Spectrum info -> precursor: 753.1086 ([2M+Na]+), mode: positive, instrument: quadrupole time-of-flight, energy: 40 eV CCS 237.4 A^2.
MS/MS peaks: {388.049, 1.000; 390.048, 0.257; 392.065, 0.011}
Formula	C16H16ClN3O3S
